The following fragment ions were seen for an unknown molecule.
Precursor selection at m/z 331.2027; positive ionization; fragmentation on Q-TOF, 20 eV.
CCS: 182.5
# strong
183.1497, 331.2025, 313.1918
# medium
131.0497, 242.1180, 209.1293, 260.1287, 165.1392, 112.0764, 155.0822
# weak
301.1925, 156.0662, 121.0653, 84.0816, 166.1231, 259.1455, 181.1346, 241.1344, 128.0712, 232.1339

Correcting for [M+H]+, the parent compound comes out at 331.2027 - 1.0073 = 330.1954 Da.
Mass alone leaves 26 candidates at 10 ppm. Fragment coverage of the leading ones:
C19H26N2O3 +3.3 ppm, 100%
C13H27N6O2P +6.4 ppm, 91%
C12H23FN8O2 +7.9 ppm, 89%
Fragments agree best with C19H26N2O3, which has 8 rings plus double bonds and a +3.3 ppm error.
Consistent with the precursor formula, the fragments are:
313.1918 C19H25N2O2+, loss of water (H2O)
260.1287 C15H18NO3+, loss of C4H9N
242.1180 C15H16NO2+, loss of C4H11NO
209.1293 C11H17N2O2+, loss of C8H10O
183.1497 C10H19N2O+, loss of C9H8O2
165.1392 C10H17N2+, loss of C9H10O3
155.0822 C7H11N2O2+, loss of C12H16O
131.0497 C9H7O+, loss of C10H20N2O2
112.0764 C6H10NO+, loss of C13H17NO2
Explained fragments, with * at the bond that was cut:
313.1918 *CC(C(=O)N1CCCC(C(=O)NCC2CC2)C1)c1ccccc1
260.1287 *C(=O)C1CCCN(C(=O)C(CO)c2ccccc2)C1
242.1180 *CC(C(=O)N1CCCC(C(*)=O)C1)c1ccccc1
209.1293 *C(=O)N1CCCC(C(=O)NCC2CC2)C1
The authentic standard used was N-(cyclopropylmethyl)-1-(3-hydroxy-2-phenylpropanoyl)piperidine-3-carboxamide, C19H26N2O3, SMILES O=C(NCC1CC1)C1CCCN(C(=O)C(CO)c2ccccc2)C1.
Exact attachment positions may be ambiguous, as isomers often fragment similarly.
